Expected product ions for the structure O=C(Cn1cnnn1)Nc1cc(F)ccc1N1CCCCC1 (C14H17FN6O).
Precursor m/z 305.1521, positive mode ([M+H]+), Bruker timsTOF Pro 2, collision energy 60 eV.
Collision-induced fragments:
110.0405 40 C6H5FN+
136.0457 29
137.0512 100 C7H6FN2+
148.0562 47 C9H7FN+
149.0520 74 C8H6FN2+
150.0586 65 C8H7FN2+
163.0669 33 C9H8FN2+
175.0666 40 C10H8FN2+
Collision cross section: 168.0
